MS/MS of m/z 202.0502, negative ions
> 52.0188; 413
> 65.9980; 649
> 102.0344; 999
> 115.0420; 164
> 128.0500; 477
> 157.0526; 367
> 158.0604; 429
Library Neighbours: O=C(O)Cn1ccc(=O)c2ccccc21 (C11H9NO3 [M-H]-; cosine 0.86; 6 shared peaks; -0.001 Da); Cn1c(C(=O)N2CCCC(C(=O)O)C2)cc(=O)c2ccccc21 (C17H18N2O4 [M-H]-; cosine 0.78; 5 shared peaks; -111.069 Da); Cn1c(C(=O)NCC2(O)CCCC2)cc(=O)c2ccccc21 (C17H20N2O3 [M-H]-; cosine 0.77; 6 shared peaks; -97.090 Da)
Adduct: [M-H]-
Formula: C11H9NO3
Fragments: 158.0604 C10H8NO-, 157.0526 C10H7NO-, 128.0500 C9H6N-, 115.0420 C8H5N-
Groups: carboxylic acid; benzene ring; pyridine
Smiles: Cn1c(C(=O)O)cc(=O)c2ccccc21
Instrument: Orbitrap ID-X
Collision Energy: NCE 60
